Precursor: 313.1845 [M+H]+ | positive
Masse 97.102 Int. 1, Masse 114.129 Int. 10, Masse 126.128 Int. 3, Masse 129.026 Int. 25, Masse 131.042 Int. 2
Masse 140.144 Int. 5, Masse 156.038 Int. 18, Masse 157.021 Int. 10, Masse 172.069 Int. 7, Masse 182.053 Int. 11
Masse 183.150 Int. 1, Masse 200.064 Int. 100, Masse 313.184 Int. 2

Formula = C15H22F2N4O
Fragments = 200.064 C8H8F2N3O+, 156.038 C6H4F2N3+, 129.026 C5H3F2N2+
Rdbe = 6
Groups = amide, tertiary amine, piperidine, pyrimidine
Smiles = CC1(C)CCCN(CCNC(=O)c2cc(C(F)F)ncn2)C1
Instrument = Bruker timsTOF Pro 2
Collision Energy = 40 eV
Ccs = 174.9
